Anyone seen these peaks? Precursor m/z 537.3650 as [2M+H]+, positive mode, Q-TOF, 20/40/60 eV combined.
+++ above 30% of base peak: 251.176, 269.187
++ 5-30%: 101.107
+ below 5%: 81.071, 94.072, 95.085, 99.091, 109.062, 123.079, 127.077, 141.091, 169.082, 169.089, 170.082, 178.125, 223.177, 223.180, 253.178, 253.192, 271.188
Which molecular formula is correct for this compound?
C14H24N2O3
Which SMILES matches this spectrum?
CN1CCN(C(=O)CC2(CC(=O)O)CCCC2)CC1
Compound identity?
2-{1-[2-(4-methylpiperazin-1-yl)-2-oxoethyl]cyclopentyl}acetic acid
